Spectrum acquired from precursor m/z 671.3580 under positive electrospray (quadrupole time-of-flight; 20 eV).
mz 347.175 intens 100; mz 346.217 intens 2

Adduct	[2M+Na]+
Formula	C20H24N2O2
